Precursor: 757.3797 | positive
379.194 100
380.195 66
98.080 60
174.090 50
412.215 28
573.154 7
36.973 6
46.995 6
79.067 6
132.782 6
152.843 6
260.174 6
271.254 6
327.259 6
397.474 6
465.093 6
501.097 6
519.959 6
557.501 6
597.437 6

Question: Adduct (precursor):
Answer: [2M+H]+
Question: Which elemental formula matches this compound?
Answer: C19H24F2N4O2
Question: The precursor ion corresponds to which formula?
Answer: C38H49F4N8O4+
Question: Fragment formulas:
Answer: 379.194 C19H25F2N4O2+
Question: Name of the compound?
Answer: 4-(2,4-difluorophenoxy)-N-[1-(1,5-dimethyl-1H-pyrazol-4-yl)ethyl]piperidine-1-carboxamide
Question: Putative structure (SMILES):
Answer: Cc1c(C(C)NC(=O)N2CCC(Oc3ccc(F)cc3F)CC2)cnn1C
Question: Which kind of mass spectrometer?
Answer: Bruker timsTOF Pro 2
Question: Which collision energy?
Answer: stepped 20/40/60 eV
Question: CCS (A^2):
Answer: 263.1
